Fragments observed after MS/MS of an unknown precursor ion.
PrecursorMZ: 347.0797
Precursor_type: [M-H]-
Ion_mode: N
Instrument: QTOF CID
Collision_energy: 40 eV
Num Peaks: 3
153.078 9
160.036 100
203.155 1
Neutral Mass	348.0868
Formula	C13H15F3N4O2S
Rdbe	7
Smiles	CCn1cc(S(=O)(=O)NCCc2cc(C(F)(F)F)ccn2)cn1
